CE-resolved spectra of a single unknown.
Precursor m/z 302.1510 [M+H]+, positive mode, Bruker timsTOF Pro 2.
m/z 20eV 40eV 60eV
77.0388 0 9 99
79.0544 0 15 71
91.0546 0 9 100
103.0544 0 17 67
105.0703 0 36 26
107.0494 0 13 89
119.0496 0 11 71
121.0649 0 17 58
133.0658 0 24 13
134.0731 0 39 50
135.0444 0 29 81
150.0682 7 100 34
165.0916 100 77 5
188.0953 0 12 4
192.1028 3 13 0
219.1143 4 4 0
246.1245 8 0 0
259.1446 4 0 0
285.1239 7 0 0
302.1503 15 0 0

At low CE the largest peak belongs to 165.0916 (C10H13O2+); by high CE, 91.0546 (C7H7+) is largest.
{"fragments": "165.0916 C10H13O2+, 150.0682 C7H8N3O+, 135.0444 C8H7O2+, 134.0731 C7H8N3+, 133.0658 C9H9O+, 121.0649 C8H9O+, 119.0496 C8H7O+, 107.0494 C7H7O+", "formula": "C16H19N3O3", "smiles": "CCc1nc(C#N)c(NCCc2ccc(OC)c(OC)c2)o1"}
